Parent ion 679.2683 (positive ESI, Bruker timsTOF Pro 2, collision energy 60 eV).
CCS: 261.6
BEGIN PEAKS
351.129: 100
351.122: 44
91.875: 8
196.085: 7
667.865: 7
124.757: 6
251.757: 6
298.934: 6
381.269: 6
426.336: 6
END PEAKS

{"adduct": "[2M+Na]+", "neutral_mass": "328.1399", "formula": "C16H19F3N2O2", "precursor_ion": "C32H38F6N4NaO4+"}
